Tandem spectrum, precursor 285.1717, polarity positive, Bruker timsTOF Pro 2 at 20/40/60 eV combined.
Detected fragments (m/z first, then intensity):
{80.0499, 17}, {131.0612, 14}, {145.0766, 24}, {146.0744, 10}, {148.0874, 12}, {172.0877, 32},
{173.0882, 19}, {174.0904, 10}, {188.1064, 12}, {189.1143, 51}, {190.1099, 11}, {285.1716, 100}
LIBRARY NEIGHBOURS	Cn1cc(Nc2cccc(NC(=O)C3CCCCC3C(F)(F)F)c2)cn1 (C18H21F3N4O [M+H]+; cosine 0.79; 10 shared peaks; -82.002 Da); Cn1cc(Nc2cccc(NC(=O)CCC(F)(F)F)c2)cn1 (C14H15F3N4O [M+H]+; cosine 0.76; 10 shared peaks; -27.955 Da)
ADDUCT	[M+H]+
CANDIDATE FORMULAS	C16H20N4O (+2.5 ppm), C12H25FO6 (+3.2 ppm), C8H24N6O3S (+4.8 ppm), C15H24O5 (+7.2 ppm), C9H17FN10 (+7.9 ppm); 16 CHNOPSFCl formulas within 10 ppm
FORMULA	C16H20N4O
FRAGMENTS	189.1143 C10H13N4+; 172.0877 C10H10N3+; 145.0766 C9H9N2+; 131.0612 C8H7N2+; 80.0499 C5H6N+
SMILES	c1c(NC(=O)CC2CCC2)cccc1Nc1cnn(C)c1
